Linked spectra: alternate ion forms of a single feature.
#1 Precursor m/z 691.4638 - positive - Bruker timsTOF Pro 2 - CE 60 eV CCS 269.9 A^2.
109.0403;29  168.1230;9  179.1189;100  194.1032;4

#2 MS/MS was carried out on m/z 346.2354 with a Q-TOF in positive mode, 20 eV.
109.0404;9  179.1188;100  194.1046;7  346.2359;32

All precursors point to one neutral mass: 345.2283 from 691.4638 as [2M+H]+; 345.2281 from 346.2354 as [M+H]+.
Which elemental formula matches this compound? C17H27N7O. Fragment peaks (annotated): from the [2M+H]+ precursor, 194.1032 C8H12N5O+, 179.1189 C10H15N2O+, 168.1230 C7H14N5+, 109.0403 C5H5N2O+. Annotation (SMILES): CCC(CC)n1ncc(C(=O)N2CCC(c3nnc(N)[nH]3)CC2)c1C.
